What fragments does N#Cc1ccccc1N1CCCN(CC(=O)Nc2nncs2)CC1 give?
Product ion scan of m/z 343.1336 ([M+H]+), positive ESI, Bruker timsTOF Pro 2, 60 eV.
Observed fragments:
102.0346[260] C7H4N+, 129.0458[1000] C8H5N2+, 145.0777[145] C9H9N2+, 154.0665[349] C11H8N+, 156.0673[121] C10H8N2+, 157.0761[112] C10H9N2+, 169.0765[192] C11H9N2+, 171.0925[258] C11H11N2+
CCS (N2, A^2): 177.2
